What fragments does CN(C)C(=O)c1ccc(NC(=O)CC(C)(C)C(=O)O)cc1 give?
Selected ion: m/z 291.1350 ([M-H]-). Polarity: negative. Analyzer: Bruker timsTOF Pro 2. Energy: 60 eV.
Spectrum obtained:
#1 90.035/0.02 (C6H4N-)
#2 91.043/1.00 (C6H5N-)
#3 119.037/0.44
#4 120.045/0.07 (C7H6NO-)
#5 147.056/0.23 (C8H7N2O-)
#6 148.064/0.40 (C8H8N2O-)
#7 163.088/0.34 (C9H11N2O-)
